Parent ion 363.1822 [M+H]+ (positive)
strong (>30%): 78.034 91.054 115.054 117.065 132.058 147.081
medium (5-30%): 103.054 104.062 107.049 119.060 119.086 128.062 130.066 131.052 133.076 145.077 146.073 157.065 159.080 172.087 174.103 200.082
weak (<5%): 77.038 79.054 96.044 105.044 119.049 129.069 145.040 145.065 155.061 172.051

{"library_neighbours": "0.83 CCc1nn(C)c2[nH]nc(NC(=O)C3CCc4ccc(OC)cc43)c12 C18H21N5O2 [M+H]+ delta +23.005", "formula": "C21H22N4O2", "smiles": "CCc1c(C(=O)NC2CCc3c(OC)cccc32)cnn1-c1ccccn1", "instrument": "Bruker timsTOF Pro 2", "collision_energy": "60 eV", "ccs": "192.1"}
